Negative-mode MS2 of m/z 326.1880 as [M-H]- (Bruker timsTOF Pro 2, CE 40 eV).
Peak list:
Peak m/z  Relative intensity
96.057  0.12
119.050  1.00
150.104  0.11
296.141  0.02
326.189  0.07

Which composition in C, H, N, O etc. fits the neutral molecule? C19H25N3O2
Write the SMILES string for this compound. CCOc1ccc(CCC(=O)Nc2c(C)cnn2CC2CC2)cc1
What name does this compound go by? N-[1-(cyclopropylmethyl)-4-methyl-1H-pyrazol-5-yl]-3-(4-ethoxyphenyl)propanamide
